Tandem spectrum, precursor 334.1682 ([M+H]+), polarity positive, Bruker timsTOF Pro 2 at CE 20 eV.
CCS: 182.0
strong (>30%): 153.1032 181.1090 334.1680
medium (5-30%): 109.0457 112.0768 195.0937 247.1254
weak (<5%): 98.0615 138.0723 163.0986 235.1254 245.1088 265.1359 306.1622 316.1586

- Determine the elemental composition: C16H20FN5O2
- What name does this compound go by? N-[(2-fluorophenyl)methyl]-2-{3-hydroxy-3-[(1H-1,2,3-triazol-1-yl)methyl]pyrrolidin-1-yl}acetamide
- Translate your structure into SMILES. O=C(CN1CCC(O)(Cn2ccnn2)C1)NCc1ccccc1F
